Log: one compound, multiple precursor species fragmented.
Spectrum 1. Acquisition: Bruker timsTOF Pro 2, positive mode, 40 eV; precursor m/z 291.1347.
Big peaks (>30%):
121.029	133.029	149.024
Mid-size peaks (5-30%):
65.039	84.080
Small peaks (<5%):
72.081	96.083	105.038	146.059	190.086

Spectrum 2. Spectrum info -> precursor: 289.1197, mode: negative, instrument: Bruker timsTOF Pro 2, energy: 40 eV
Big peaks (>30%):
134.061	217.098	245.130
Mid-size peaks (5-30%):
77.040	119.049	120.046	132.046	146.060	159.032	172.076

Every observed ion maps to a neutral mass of 290.1274 from 291.1347 as [M+H]+; 290.1270 from 289.1197 as [M-H]-.
Question: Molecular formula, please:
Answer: C15H18N2O4
Question: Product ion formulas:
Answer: from the [M-H]- precursor, 245.130 C14H17N2O2-, 217.098 C12H13N2O2-, 146.060 C9H8NO-, 134.061 C8H8NO-, 120.046 C7H6NO-
Question: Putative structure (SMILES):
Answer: CCN1CCCN(C(=O)c2cccc(C(=O)O)c2)CC1=O
